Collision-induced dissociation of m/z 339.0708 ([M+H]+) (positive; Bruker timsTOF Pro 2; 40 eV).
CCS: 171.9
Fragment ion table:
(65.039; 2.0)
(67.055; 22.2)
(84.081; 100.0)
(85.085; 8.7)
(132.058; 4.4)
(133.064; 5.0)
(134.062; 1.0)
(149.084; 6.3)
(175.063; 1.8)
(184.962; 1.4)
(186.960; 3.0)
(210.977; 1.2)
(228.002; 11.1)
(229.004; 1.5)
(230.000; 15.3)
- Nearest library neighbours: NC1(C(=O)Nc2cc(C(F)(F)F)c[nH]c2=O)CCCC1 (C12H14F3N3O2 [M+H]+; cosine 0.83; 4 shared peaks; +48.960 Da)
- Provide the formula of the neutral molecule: C15H19BrN2O2
- Label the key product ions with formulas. 228.002 C9H11BrNO+, 149.084 C9H11NO+, 133.064 C9H9O+, 84.081 C5H10N+, 67.055 C5H7+
- Lost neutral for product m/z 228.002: C6H9NO
- Structure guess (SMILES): NC(C(=O)N1CCOc2ccc(Br)cc2C1)C1CCC1
